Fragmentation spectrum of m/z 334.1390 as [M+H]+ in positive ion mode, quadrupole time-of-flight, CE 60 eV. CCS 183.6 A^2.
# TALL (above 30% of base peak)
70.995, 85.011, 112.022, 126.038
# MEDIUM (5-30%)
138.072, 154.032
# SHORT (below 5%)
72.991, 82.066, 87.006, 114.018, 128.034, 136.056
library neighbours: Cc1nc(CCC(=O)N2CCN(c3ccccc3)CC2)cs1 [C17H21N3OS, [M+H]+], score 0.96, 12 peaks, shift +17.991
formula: C17H20FN3OS
fragments: 154.032 C7H8NOS+; 138.072 C8H9FN+; 126.038 C6H8NS+; 112.022 C5H6NS+
groups: amide, aniline nitrogen, benzene ring, piperazine, thiazole, aryl fluoride
smiles: Cc1nc(CCC(=O)N2CCN(c3ccc(F)cc3)CC2)cs1
